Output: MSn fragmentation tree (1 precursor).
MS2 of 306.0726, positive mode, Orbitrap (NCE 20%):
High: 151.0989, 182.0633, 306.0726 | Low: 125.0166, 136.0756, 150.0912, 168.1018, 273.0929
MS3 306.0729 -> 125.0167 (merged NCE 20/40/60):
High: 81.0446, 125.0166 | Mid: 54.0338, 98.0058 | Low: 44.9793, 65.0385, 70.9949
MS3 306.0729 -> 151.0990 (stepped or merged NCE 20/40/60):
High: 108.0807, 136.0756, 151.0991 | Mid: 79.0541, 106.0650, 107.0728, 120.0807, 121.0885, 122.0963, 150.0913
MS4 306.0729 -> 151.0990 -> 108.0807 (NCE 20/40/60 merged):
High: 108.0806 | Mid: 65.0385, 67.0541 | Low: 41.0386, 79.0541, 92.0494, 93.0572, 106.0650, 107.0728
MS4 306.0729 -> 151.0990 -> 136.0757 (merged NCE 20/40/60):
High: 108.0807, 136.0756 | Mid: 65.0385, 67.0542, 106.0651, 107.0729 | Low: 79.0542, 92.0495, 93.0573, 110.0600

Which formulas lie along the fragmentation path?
C14H16N3OS2+ -(C9H11NOS)-> C5H5N2S+
C14H16N3OS2+ -(C5H3N2S2)-> C9H13NO+ -(C2H3O)-> C7H10N+
C14H16N3OS2+ -(C5H3N2S2)-> C9H13NO+ -(CH3)-> C8H10NO+
ADDUCT	[M+H]+
FORMULA	C14H15N3OS2
SMILES	COc1c(C)cnc(CSc2nc3sccc3[nH]2)c1C
